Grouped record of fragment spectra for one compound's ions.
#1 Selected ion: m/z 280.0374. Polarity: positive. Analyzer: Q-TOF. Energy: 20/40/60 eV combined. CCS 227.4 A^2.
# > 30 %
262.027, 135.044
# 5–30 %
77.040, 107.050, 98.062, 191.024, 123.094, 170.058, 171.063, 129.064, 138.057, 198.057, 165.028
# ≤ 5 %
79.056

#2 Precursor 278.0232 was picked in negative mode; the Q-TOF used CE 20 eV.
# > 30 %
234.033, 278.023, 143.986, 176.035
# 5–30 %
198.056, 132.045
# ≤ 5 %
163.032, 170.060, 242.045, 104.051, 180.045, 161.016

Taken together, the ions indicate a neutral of 279.0301 from 280.0374 as [M+H]+, 279.0305 from 278.0232 as [M-H]-.
- what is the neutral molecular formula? C13H10ClNO4
- Peak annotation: from the [M-H]- precursor, 234.033 C12H9ClNO2-; 198.056 C12H8NO2-; 176.035 C9H6NO3-; 143.986 C5H3ClNO2-; 132.045 C8H6NO-
- Any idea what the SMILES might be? O=C(O)c1cccc(CNC(=O)c2ccc(Cl)o2)c1
- Proper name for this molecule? 3-{[(5-chlorofuran-2-yl)formamido]methyl}benzoic acid
